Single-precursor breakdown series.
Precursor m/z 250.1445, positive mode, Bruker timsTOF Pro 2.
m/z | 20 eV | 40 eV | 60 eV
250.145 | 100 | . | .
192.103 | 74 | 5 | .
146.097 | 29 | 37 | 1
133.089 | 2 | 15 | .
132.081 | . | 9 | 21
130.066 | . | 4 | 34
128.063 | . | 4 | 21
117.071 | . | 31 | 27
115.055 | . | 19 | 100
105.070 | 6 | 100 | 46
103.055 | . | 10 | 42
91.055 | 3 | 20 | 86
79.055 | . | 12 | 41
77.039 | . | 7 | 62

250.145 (C14H20NO3+) rules the low-energy spectrum, and 115.055 (C9H7+) rules the high-energy one.
adduct: [M+H]+
fragments: 192.103 C11H14NO2+; 146.097 C10H12N+; 133.089 C9H11N+; 132.081 C9H10N+; 130.066 C9H8N+; 128.063 C10H8+; 117.071 C9H9+; 115.055 C9H7+
formula: C14H19NO3
smiles: CC1COC(c2ccccc2)C(C)N1CC(=O)O
